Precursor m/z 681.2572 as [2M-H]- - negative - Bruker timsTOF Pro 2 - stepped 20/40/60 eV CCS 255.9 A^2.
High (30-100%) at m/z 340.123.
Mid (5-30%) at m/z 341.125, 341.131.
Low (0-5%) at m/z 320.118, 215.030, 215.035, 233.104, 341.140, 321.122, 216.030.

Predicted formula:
C17H19N5OS
Top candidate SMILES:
CCc1nnc(CSc2nc(=O)c(C)c(-c3ccccc3)[nH]2)n1C
